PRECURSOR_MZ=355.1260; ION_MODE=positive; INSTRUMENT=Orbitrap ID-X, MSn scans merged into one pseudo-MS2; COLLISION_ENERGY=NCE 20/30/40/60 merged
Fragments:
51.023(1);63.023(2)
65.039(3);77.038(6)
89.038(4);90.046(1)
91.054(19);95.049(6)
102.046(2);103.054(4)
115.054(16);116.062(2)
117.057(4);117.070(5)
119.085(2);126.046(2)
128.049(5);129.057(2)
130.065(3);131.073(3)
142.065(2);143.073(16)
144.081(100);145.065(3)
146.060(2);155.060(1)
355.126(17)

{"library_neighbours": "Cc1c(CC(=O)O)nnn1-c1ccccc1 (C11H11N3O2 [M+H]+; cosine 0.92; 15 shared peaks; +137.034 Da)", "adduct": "[M+H]+", "formula": "C17H17F3N2O3", "fragments": "144.081 C10H10N+; 143.073 C10H9N+; 128.049 C9H6N+; 117.057 C8H7N+; 115.054 C9H7+; 77.038 C6H5+", "groups": "carboxylic acid; amide; benzene ring; indole; pyrrolidine; trifluoromethyl", "smiles": "Cc1cc2ccccc2n1CC(=O)N1CCC(C(=O)O)(C(F)(F)F)C1"}
